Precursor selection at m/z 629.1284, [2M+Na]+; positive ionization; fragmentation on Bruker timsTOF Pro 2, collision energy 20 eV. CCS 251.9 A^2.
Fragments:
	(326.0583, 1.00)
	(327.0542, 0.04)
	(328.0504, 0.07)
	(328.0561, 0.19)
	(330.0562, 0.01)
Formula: C13H18ClNO3S
